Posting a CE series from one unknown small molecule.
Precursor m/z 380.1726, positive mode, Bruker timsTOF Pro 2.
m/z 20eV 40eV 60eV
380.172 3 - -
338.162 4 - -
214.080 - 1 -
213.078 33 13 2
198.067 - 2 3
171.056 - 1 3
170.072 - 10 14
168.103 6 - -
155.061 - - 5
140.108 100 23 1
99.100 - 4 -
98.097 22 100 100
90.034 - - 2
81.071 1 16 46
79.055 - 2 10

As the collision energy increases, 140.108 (C8H14NO+) gives way to 98.097 (C6H12N+) as the dominant ion.
{"adduct": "[M+H]+", "formula": "C20H21N5O3", "smiles": "CC(=O)NC(c1nc(-c2ccc(Oc3ncccn3)cc2)no1)C1CCCC1"}
